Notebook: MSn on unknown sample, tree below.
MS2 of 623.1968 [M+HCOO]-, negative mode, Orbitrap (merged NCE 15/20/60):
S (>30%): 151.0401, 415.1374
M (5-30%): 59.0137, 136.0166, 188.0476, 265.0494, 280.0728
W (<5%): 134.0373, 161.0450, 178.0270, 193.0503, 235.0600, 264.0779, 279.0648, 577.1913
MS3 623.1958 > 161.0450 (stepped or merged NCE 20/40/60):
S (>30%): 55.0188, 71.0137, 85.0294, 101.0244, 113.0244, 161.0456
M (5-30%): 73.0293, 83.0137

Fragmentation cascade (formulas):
C29H35O15- -(C23H26O10)-> C6H9O5-
Formula	C28H34O13
Class	Lignans, neolignans and related compounds > Lignan glycosides
Np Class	Shikimates and Phenylpropanoids / Lignans / Furofuranoid lignans
Smiles	COc1cc(C2OCC3(OC(C)=O)C(c4ccc(OC5OC(CO)C(O)C(O)C5O)c(OC)c4)OCC23)ccc1O
Name	8-Hydroxypinoresinol-acetat
